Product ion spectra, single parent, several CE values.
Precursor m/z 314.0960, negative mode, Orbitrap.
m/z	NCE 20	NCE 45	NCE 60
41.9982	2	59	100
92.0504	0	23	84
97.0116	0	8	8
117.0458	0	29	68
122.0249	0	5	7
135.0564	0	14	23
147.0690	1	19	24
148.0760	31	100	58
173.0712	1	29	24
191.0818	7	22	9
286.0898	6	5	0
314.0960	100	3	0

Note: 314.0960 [C16H16N3O2S-] is the top peak at low CE, replaced by 41.9982 [CNO-] once the energy is high.
1. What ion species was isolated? [M-H]-
2. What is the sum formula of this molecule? C16H17N3O2S
3. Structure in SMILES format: CCC(=O)Nc1ccc(C(=O)NN=Cc2sccc2C)cc1
